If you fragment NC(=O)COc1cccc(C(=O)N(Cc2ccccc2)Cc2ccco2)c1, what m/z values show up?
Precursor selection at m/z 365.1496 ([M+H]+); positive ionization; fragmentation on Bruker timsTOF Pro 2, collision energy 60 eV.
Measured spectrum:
- strong: 81.0340
- medium: 77.0391, 91.0547, 93.0340, 105.0339, 121.0289, 133.0289, 178.0503
CCS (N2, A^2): 185.4
